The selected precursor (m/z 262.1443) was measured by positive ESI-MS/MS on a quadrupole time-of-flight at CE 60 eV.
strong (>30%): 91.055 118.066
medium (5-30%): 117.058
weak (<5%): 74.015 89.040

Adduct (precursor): [M+H]+. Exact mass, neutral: 261.1365. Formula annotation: C15H19NO3. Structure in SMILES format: CC(C)C(C)C(=O)N1CC(C(=O)O)c2ccccc21.
